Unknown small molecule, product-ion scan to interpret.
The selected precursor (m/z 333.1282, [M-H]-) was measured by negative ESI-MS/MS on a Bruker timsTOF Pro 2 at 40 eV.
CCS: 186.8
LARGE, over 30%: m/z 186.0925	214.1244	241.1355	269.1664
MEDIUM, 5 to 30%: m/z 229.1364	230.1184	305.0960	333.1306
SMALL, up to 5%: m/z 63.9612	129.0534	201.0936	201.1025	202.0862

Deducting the [M-H]- adduct from the precursor gives 333.1282 + 1.0073 = 334.1355 Da.
Considering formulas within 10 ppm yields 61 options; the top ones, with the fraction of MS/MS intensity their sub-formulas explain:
C9H24ClFN6O2S +0.2 ppm, 94%
C8H24FN6O3PS +0.8 ppm, 100%
C17H22N2O3S +1.1 ppm, 100%
C11H23N6O2PS +4.2 ppm, 100%
C10H19FN8O2S +5.7 ppm, 100%
Equal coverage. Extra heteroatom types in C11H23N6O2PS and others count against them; C17H22N2O3S stands (+1.1 ppm, RDBE 8).
Main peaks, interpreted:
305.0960 C15H17N2O3S-, loss of ethylene (C2H4)
214.1244 C14H16NO-, loss of C3H5NO2S
186.0925 C12H12NO-, loss of C5H9NO2S
Bond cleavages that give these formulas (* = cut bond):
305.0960 *CNS(=O)(=O)c1ccc(C(=O)N2CCC3(CCC3)C2)cc1
214.1244 *c1ccc(C(=O)N2CCC3(CCC3)C2)cc1
We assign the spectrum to 4-{6-azaspiro[3.4]octane-6-carbonyl}-N-(prop-2-en-1-yl)benzene-1-sulfonamide, formula C17H22N2O3S, SMILES N1(C(=O)c2ccc(S(=O)(=O)NCC=C)cc2)CCC2(CCC2)C1.
